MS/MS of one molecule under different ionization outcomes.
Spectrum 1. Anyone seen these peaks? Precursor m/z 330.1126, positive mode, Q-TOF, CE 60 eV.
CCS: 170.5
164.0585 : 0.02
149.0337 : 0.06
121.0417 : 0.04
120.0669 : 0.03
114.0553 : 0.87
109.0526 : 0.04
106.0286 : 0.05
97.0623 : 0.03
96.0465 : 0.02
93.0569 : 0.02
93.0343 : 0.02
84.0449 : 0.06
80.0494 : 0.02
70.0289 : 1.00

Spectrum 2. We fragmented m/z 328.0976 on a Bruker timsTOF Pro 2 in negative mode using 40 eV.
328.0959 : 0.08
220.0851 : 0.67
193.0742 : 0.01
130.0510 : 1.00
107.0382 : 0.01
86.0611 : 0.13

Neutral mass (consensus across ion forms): 329.1053 from 330.1126 as [M+H]+, 329.1049 from 328.0976 as [M-H]-
Question: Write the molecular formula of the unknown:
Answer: C13H19N3O5S
Question: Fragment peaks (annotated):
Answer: from the [M+H]+ precursor, 149.0337 C7H5N2O2+, 114.0553 C5H8NO2+, 106.0286 C6H4NO+, 84.0449 C4H6NO+, 70.0289 C3H4NO+
Question: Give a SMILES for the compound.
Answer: CN(C)S(=O)(=O)Nc1cccc(OC(=O)N2CCOCC2)c1
